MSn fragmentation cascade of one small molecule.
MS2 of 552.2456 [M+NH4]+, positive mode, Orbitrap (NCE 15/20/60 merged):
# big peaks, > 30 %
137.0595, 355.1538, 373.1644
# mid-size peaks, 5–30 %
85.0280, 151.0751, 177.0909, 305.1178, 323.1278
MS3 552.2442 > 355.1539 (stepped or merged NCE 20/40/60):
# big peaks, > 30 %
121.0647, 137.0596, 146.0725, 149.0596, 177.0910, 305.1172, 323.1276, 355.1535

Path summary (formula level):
C27H38NO11+ -(C6H15NO6)-> C21H23O5+
Formula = C27H34O11
Np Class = Shikimates and Phenylpropanoids > Lignans > Dibenzylbutyrolactone lignans
Smiles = COc1ccc(CC2C(=O)OCC2Cc2ccc(OC3OC(CO)C(O)C(O)C3O)c(OC)c2)cc1OC
Name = Styraxlignolide f
Main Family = Styracaceae
